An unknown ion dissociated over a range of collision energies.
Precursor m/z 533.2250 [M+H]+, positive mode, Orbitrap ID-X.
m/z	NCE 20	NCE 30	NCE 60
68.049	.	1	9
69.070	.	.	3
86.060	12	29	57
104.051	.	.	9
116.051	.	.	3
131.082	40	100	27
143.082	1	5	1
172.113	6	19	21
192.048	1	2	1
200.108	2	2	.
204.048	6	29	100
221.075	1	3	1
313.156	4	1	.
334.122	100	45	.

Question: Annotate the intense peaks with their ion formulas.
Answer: 204.048 C11H10NOS+, 172.113 C9H15FNO+, 131.082 C5H11N2O2+, 86.060 C4H8NO+
Question: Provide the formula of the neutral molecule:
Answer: C26H33FN4O5S
Question: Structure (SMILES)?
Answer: Cc1ncsc1-c1ccc(CNC(=O)C2CC(O)CN2C(=O)C(NC(=O)C2(F)CC2)C(C)(C)C)c(O)c1
